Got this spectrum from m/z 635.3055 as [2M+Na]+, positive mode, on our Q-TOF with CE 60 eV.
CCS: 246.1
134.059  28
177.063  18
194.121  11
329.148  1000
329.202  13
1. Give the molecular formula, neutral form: C16H22N2O4
2. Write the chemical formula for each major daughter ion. 329.148 C16H22N2NaO4+
3. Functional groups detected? amide; benzene ring; morpholine
4. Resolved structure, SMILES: CC1(C)CN(C(=O)CC(N)=O)CC(COc2ccccc2)O1
